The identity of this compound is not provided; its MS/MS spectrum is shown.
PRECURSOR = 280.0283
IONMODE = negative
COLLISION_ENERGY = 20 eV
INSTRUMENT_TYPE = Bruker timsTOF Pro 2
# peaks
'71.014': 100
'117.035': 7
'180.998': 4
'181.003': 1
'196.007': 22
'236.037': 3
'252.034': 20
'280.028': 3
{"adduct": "[M-H]-", "formula": "C12H11NO5S", "smiles": "O=C(O)C1CCN1S(=O)(=O)c1cc2ccccc2o1"}
